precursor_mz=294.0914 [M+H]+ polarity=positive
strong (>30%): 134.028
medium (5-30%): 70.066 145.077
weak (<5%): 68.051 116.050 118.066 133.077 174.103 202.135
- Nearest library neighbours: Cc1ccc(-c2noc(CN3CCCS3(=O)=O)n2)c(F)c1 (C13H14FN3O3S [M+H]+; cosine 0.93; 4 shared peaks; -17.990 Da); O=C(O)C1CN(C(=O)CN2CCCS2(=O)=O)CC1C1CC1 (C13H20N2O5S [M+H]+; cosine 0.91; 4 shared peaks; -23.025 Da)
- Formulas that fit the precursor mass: C7H14F3N3O6 (+2.2 ppm), C13H15N3O3S (+2.4 ppm), C11H17F2N3S2 (+3.2 ppm), C14H8FN7 (+5.5 ppm), C15H13F2NO3 (-7.6 ppm); 42 CHNOPSFCl formulas within 10 ppm
- Formula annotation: C13H15N3O3S
- Compound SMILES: Cc1ccccc1-c1noc(CN2CCCS2(=O)=O)n1
- Which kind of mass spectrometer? Bruker timsTOF Pro 2
- CE: 40 eV
- Collision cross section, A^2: 163.0
